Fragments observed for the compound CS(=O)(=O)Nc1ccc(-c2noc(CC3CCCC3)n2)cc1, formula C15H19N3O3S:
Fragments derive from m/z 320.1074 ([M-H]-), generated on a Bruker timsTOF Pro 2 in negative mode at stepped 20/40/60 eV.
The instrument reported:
M/Z          Rel. Int.    Ion
78.987       5            CH3O2S-
130.041      22           C7H4N3-
131.048      11
158.036      3            C8H4N3O-
209.027      62
320.108      100          C15H18N3O3S-
